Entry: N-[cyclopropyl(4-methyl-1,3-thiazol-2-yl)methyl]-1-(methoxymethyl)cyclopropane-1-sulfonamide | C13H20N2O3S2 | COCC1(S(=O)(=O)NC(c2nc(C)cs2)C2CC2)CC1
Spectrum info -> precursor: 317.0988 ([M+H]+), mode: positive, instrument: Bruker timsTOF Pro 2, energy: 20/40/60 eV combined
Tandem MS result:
>30%: 152.0541
5-30%: 150.0382 137.0303 112.0222
<5%: 119.0736 113.0296
CCS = 165.3
